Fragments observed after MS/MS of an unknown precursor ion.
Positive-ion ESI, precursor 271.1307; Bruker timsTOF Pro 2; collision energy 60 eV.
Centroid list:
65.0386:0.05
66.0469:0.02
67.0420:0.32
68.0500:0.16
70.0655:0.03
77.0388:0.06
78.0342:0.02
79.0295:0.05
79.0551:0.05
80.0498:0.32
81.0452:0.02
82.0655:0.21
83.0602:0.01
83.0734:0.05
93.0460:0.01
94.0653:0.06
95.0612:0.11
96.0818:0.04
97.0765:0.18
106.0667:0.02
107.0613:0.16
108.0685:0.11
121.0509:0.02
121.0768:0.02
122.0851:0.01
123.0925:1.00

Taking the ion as [M+H]+, the neutral mass is 271.1307 - 1.0073 = 270.1234 Da.
The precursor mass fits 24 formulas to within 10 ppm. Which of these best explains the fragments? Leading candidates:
C13H14N6O +1.9 ppm, 100%
C10H15FN6O2 -2.3 ppm, 100%
C11H19N4O2P -4.2 ppm, 100%
C12H19ClN4O -4.9 ppm, 100%
C12H18N2O5 +6.9 ppm, 100%
C13H14N6O and C12H18N2O5 tie on the fragments. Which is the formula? C13H14N6O (+1.9 ppm, RDBE 10).
Taking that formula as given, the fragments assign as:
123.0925 C7H11N2+, loss of C6H4N4O
108.0685 C6H8N2+, loss of C7H7N4O
107.0613 C6H7N2+, loss of C7H8N4O
97.0765 C5H9N2+, loss of C8H6N4O
80.0498 C5H6N+, loss of C8H9N5O
Fragmentation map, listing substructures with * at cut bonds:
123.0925 *C(C)c1c(C)n[nH]c1C
97.0765 *c1c(C)n[nH]c1C
The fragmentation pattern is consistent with n1ccncc1-c1noc(C(C)c2c(C)n[nH]c2C)n1, formula C13H14N6O.
A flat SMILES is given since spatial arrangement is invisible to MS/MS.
